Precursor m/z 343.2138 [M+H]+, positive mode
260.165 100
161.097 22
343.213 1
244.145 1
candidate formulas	C12H26N10S (+0.8 ppm), C11H28ClFN8O (+1.9 ppm), C19H26N4O2 (+2.8 ppm), C14H24F2N8 (-7.8 ppm), C17H25F3N4 (+9.9 ppm); 33 CHNOPSFCl formulas within 10 ppm
formula	C19H26N4O2
fragments	260.165 C16H22NO2+; 161.097 C11H13O+
groups	methoxy; tertiary amine; benzene ring; pyrrolidine
smiles	CC1(C)Cc2cccc(CN3CC(OC)CC3c3nncn3C)c2O1
instrument	Bruker timsTOF Pro 2
collision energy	20 eV
ccs	179.4
